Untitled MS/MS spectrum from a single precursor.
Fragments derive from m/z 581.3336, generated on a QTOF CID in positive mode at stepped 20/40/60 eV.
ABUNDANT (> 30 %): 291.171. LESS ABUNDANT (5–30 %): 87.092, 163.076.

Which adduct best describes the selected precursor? [2M+H]+. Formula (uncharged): C16H22N2O3. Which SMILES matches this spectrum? C1CC(N)CN1C(=O)CCc1ccc2c(c1)OCCCO2. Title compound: 1-(3-aminopyrrolidin-1-yl)-3-(3,4-dihydro-2H-1,5-benzodioxepin-7-yl)propan-1-one.
